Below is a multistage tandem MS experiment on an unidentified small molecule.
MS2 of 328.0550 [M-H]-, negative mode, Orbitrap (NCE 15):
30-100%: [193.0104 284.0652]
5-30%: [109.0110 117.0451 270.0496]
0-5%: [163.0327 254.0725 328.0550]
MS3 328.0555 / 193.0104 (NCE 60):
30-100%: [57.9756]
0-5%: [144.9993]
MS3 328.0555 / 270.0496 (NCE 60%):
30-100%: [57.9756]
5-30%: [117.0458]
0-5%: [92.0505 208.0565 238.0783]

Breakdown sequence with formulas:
C16H11FN3O2S-, minus C2H2O2 gives C14H9FN3S-
{"formula": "C16H12FN3O2S", "smiles": "n1nc(SCC(=O)O)n(-c2ccccc2)c1-c1ccc(F)cc1"}
